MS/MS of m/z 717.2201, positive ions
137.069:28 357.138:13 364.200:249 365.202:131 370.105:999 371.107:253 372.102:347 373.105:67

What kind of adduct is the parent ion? [2M+Na]+. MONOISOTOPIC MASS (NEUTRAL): 347.1149. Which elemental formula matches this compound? C16H18ClN5O2. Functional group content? lactam, urea, benzene ring, pyrazole, aryl chloride. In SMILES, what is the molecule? CCN1CN(C(=O)Nc2cc(C)n(-c3cccc(Cl)c3)n2)CC1=O. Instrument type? Bruker timsTOF Pro 2. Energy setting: 40 eV. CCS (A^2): 262.7.
